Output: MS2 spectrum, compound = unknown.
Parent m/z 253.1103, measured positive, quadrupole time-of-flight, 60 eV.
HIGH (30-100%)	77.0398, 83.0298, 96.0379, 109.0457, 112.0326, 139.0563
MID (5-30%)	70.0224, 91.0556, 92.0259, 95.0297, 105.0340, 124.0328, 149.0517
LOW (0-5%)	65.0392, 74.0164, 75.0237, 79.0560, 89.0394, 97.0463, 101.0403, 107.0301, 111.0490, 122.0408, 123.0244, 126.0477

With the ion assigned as [M+H]+, the free molecule has mass 253.1103 - 1.0073 = 252.1030.
Considering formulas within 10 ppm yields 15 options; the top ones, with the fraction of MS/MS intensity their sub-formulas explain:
C12H17N2O2P +1.0 ppm, 60%
C11H13FN4O2 +3.1 ppm, 100%
C6H14ClFN8 +6.4 ppm, 62%
A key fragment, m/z 109.0457, matches C7H6F+ derived from C11H13FN4O2 and has no counterpart in C6H14ClFN8.
The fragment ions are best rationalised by C11H13FN4O2 (delta +3.1 ppm, RDBE 7).
Which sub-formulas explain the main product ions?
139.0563 C8H8FO+, loss of C3H6N4O
109.0457 C7H6F+, loss of C4H8N4O2; fluorobenzyl
107.0301 C7H4F+, loss of C4H10N4O2
105.0340 C7H5O+, loss of C4H9FN4O
97.0463 C6H6F+, loss of C5H8N4O2
96.0379 C6H5F+, loss of C5H9N4O2
95.0297 C6H4F+, loss of C5H10N4O2
83.0298 C5H4F+, loss of C6H10N4O2
Which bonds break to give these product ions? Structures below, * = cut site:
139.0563 *Cc1ccc(OC)c(F)c1
109.0457 *Cc1ccc(*)c(F)c1
107.0301 *Cc1ccc(*)c(F)c1
105.0340 *c1ccc(OC)c(*)c1
Result: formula C11H13FN4O2, SMILES COc1ccc(Cc2nnnn2CCO)cc1F
